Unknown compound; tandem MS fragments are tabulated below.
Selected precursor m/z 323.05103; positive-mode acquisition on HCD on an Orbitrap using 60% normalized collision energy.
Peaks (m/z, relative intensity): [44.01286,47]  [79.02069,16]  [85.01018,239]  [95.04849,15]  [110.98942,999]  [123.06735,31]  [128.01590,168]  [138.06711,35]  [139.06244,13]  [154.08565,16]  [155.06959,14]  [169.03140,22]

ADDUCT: [M+H]+
NEUTRAL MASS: 322.0446
FORMULA: C14H14N2O3S2
RDBE: 9
GROUPS: amide, methoxy, aniline nitrogen, benzene ring, thiophene
SMILES: COc1ccc(NC(=S)NC(=O)c2cccs2)cc1OC
NAME: N-[(3,4-dimethoxyphenyl)carbamothioyl]thiophene-2-carboxamide
